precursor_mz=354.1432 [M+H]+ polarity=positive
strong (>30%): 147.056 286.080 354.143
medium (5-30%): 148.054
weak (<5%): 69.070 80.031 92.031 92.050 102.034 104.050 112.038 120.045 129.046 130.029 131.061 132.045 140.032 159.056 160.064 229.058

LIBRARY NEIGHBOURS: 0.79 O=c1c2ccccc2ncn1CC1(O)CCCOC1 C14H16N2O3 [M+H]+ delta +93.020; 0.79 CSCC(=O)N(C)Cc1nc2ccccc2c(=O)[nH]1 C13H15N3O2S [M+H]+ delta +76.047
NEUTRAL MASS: 353.1351
CANDIDATE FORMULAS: C12H21F6N3S (-0.3 ppm), C13H28N3O2PS2 (-0.4 ppm), C17H18F3N3O2 (+2.3 ppm), C19H19N3O4 (-4.6 ppm); 68 CHNOPSFCl formulas within 10 ppm
FORMULA: C17H18F3N3O2
SMILES: CC(C1CC1)N(CC(F)(F)F)C(=O)Cn1cnc2ccccc2c1=O
INSTRUMENT: Bruker timsTOF Pro 2
COLLISION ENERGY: stepped 20/40/60 eV
CCS: 179.1
